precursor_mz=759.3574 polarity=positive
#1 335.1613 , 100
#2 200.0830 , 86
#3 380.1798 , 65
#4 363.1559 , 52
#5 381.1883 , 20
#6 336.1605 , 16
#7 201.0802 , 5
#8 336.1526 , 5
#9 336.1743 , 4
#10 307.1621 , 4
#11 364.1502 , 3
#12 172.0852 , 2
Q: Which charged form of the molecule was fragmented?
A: [2M+H]+
Q: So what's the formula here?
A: C19H21N7O2
Q: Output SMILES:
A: CCc1nc(-c2ccc(C(=O)N3CCc4c(cnn4C)C3C(N)=O)cc2)n[nH]1
Q: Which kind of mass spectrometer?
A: Bruker timsTOF Pro 2
Q: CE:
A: 20/40/60 eV combined
Q: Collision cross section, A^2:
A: 284.2
